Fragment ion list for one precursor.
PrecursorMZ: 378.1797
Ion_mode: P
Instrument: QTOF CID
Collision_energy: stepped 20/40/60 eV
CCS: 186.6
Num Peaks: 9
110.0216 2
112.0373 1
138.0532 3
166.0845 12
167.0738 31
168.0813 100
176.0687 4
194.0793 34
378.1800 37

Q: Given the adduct [M+H]+, what is the neutral mass? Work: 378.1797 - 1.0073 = 377.1724 Da.
Accurate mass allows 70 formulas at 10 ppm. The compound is C20H22F3N3O (+2.5 ppm, 10 rings plus double bonds).
Proposed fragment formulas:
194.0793 C8H11F3NO+, loss of C12H12N2
176.0687 C8H9F3N+, loss of C12H14N2O
168.0813 C12H10N+, loss of C8H13F3N2O
166.0845 C7H11F3N+, loss of C13H12N2O
Suggested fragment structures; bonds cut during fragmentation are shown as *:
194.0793 *C(=O)C1CCN(CC(F)(F)F)CC1
168.0813 *C(c1ccccc1)c1ccccn1
166.0845 *C1CCN(CC(F)(F)F)CC1
What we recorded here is N-[phenyl(pyridin-2-yl)methyl]-1-(2,2,2-trifluoroethyl)piperidine-4-carboxamide, with formula C20H22F3N3O and SMILES O=C(NC(c1ccccc1)c1ccccn1)C1CCN(CC(F)(F)F)CC1.
